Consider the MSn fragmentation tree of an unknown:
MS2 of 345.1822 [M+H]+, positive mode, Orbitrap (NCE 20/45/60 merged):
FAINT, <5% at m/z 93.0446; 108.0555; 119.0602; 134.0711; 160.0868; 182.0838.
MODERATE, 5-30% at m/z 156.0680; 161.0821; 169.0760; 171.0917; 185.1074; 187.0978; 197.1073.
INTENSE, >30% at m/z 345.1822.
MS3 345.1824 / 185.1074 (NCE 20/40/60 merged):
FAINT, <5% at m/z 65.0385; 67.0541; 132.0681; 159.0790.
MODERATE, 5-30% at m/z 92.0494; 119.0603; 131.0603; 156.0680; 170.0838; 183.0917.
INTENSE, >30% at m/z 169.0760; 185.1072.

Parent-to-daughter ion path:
C20H21N6+, minus C8H8N4 gives C12H13N2+
formula: C20H20N6
smiles: Cc1cc(N2CC(n3c(C4CC4)nc4ccccc43)C2)n2nccc2n1
